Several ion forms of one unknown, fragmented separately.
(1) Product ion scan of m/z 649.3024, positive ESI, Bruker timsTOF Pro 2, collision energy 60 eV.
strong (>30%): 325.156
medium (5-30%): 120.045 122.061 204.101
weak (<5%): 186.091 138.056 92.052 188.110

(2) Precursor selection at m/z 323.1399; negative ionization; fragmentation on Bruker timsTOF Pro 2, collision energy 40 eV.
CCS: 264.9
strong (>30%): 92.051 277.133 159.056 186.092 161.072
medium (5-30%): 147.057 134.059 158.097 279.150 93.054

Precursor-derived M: 324.1476 from 649.3024 as [2M+H]+; 324.1472 from 323.1399 as [M-H]-.
Q: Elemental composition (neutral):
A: C19H20N2O3
Q: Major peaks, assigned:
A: from the [2M+H]+ precursor, 325.156 C19H21N2O3+; 204.101 C12H14NO2+; 186.091 C12H12NO+; 122.061 C7H8NO+; 120.045 C7H6NO+
Q: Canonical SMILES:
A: c1cc(C(=O)N2CCC(c3ccccc3C(=O)O)CC2)cnc1C
